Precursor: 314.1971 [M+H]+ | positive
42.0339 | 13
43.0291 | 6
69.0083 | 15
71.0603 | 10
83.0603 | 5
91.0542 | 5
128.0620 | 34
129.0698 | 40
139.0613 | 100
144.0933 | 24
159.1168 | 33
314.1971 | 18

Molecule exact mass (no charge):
313.1903
Possible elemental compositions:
C9H27N7O3S (+0.7 ppm), C17H23N5O (-1.4 ppm), C9H25ClFN9 (-2.3 ppm); 8 CHNOPSFCl formulas within 5 ppm
MolecularFormula:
C17H23N5O
Deduce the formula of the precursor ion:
C17H24N5O+
Which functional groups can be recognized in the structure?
urea, benzene ring, pyrrolidine
In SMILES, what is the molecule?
Cc1ccc(C2CCN(C(=O)Nc3nc(C)n(C)n3)C2)c(C)c1
Which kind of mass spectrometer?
Orbitrap ID-X, MSn scans merged into one pseudo-MS2
Collision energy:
stepped or merged NCE 20/40/45/60
